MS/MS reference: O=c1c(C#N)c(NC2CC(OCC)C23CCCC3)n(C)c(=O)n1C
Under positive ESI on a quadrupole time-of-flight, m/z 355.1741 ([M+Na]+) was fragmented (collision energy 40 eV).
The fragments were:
77.038 [0.07] <C6H5+>, 79.054 [1.00] <C6H7+>, 81.070 [0.07] <C6H9+>, 97.104 [0.08], 107.086 [0.08] <C8H11+>, 125.096 [0.05] <C8H13O+>, 203.057 [0.07], 355.174 [0.06] <C17H24N4NaO3+>
